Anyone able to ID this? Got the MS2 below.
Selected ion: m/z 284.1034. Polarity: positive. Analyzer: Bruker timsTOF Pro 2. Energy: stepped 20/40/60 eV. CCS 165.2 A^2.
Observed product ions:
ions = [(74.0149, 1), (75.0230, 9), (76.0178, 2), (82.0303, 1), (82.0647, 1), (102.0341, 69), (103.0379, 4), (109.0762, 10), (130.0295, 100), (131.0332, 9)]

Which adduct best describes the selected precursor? [M+H]+
What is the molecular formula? C15H13N3O3
Structure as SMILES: N#Cc1ccc(C(=O)N(C2CC2)C2CC(=O)NC2=O)cc1
